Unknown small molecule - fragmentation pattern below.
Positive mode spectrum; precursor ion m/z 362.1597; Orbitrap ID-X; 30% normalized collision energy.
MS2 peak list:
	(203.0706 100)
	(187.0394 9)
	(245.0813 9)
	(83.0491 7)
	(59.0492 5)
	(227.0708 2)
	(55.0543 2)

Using [M+NH4]+, the arithmetic 362.1597 - 18.0338 gives 344.1259 Da for M.
For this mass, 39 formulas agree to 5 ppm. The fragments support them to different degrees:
C19H20O6 -0.3 ppm, 100%
C10H22FN4O6P -0.7 ppm, 100%
C9H18F2N6O6 +0.8 ppm, 93%
C11H22ClFN4O5 -1.2 ppm, 95%
Rather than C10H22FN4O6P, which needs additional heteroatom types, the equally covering C19H20O6 is selected (-0.3 ppm, RDBE 10).
Candidate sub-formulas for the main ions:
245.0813 C14H13O4+, loss of C5H11NO2
203.0706 C12H11O3+, loss of C7H13NO3
187.0394 C11H7O3+, loss of C8H17NO3
83.0491 C5H7O+, loss of C14H17NO5
59.0492 C3H7O+, loss of C16H17NO5
The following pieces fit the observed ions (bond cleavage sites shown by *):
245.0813 *C1c2c(ccc3ccc(=O)oc23)OC(C)(C)C1O
203.0706 *c1c(OC(*)(C)C)ccc2ccc(=O)oc12
83.0491 *C(=O)C(C)=CC
59.0492 *OC(*)(C)C
Final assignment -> Qianhucoumarin A, C19H20O6, CC=C(C)C(=O)OC1c2c(ccc3ccc(=O)oc23)OC(C)(C)C1O
Anyone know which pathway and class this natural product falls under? Shikimates and Phenylpropanoids > Coumarins
